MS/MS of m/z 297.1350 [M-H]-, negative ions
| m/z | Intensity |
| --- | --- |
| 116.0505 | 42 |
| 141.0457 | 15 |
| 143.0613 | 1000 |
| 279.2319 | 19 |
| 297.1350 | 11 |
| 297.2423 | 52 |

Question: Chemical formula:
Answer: C16H18N4O2
Question: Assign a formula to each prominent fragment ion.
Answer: 143.0613 C9H7N2-
Question: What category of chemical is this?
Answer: Amino acids, peptides, and analogues
Question: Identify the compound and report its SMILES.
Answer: O=C(NCC(=O)N1CCCC1)Nc1ccc2cnccc2c1
Question: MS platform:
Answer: Orbitrap ID-X, MSn scans merged into one pseudo-MS2
Question: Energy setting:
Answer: merged NCE 20/30/40/60
